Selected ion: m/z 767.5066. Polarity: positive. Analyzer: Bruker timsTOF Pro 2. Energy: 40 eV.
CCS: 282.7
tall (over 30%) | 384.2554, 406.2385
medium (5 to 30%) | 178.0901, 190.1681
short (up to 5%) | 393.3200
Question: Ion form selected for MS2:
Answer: [2M+H]+
Question: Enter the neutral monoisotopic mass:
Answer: 383.2494
Question: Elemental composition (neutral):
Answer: C21H37NO3S
Question: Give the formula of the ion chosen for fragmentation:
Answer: C42H75N2O6S2+
Question: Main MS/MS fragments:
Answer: 384.2554 C21H38NO3S+, 178.0901 C7H16NO2S+
Question: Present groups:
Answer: amide; sulfone; piperidine
Question: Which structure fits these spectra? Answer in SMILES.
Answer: CCS(=O)(=O)C1CCN(C(=O)C2CC23CCC(C(C)(C)CC)CC3)CC1
